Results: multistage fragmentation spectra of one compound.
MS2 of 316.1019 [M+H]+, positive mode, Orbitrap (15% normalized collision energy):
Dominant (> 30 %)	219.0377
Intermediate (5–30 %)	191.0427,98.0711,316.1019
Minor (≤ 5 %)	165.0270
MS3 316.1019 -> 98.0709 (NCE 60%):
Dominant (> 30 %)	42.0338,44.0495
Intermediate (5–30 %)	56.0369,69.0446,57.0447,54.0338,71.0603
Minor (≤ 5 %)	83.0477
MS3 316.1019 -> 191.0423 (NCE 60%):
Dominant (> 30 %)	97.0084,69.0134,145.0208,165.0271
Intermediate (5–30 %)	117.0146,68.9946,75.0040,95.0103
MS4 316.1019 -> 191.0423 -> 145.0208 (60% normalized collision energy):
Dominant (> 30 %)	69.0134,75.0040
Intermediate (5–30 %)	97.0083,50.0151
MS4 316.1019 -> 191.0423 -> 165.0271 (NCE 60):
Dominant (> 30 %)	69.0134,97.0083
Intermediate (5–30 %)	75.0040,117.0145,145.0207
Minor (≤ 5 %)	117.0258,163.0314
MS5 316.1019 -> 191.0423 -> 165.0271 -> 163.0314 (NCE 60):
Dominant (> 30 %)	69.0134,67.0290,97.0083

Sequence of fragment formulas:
C12H13F3N5O2+ -(C8H5F3N2O2)-> C4H8N3+
C12H13F3N5O2+ -(C5H7N3O)-> C7H6F3N2O+ -(C2H3F)-> C5H3F2N2O+
C12H13F3N5O2+ -(C5H7N3O)-> C7H6F3N2O+ -(C2H2)-> C5H4F3N2O+
Question: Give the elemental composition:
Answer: C12H12F3N5O2
Question: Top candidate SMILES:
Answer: CC(C(=O)Nc1cnn(C)c1)n1nc(C(F)(F)F)ccc1=O
